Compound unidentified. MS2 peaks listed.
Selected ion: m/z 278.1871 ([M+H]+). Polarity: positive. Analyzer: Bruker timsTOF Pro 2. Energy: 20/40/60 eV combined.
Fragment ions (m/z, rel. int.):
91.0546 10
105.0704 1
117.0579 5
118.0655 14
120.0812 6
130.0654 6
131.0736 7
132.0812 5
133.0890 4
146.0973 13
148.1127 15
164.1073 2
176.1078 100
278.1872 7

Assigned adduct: [M+H]+. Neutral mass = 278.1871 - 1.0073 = 277.1798 Da.
My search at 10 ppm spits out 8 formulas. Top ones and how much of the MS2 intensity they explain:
C8H23N9S +0.4 ppm, 0%
C15H23N3O2 +2.9 ppm, 100%
C10H24ClN7 +6.0 ppm, 54%
C8H20FN9O +8.4 ppm, 83%
Top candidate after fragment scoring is C15H23N3O2 at +2.9 ppm with RDBE 6.
Can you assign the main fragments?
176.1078 C11H14NO+, loss of C4H10N2O
148.1127 C10H14N+, loss of C5H10N2O2
146.0973 C10H12N+, loss of C5H12N2O2
131.0736 C9H9N+, loss of C6H15N2O2
120.0812 C8H10N+, loss of C7H14N2O2
118.0655 C8H8N+, loss of C7H16N2O2
91.0546 C7H7+, loss of C8H17N3O2; benzyl/tropylium
The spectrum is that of (2S)-2-amino-N-methyl-N-{[2-(morpholin-4-yl)phenyl]methyl}propanamide, C15H23N3O2, SMILES CC(N)C(=O)N(C)Cc1ccccc1N1CCOCC1.
